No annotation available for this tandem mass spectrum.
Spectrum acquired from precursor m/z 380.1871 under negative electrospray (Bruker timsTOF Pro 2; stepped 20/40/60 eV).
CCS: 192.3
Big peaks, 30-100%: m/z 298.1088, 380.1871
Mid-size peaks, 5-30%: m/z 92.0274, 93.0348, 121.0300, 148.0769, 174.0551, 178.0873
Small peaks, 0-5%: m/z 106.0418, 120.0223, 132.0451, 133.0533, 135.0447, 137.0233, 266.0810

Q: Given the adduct [M-H]-, what is the neutral mass? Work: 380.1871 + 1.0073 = 381.1944 Da.
Within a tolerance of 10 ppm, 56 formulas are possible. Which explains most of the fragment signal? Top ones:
C23H27NO4 +1.0 ppm, 100%
C18H28ClN5O2 +3.2 ppm, 100%
C17H28N5O3P +3.7 ppm, 100%
Fragment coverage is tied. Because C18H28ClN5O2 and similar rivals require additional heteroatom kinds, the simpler C23H27NO4 is chosen (+1.0 ppm; RDBE 11).
Breaking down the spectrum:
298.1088 C17H16NO4-, loss of C6H10
178.0873 C10H12NO2-, loss of C13H14O2
174.0551 C10H8NO2-, loss of C13H18O2
148.0769 C9H10NO-, loss of C14H16O3
121.0300 C7H5O2-, loss of C16H21NO2
120.0223 C7H4O2-, loss of C16H22NO2
93.0348 C6H5O-, loss of C17H21NO3
92.0274 C6H4O-, loss of C17H22NO3
Substructures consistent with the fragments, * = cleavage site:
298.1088 *Oc1ccc(C(=O)N2CCOC(c3cccc(O)c3)C2)cc1
178.0873 *N1CCOC(c2cccc(O)c2)C1
120.0223 *Oc1ccc(C(*)=O)cc1
93.0348 *c1cccc(O)c1
Structure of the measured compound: 3-{4-[4-(cyclohexyloxy)benzoyl]morpholin-2-yl}phenol, C23H27NO4, O=C(c1ccc(OC2CCCCC2)cc1)N1CCOC(c2cccc(O)c2)C1.
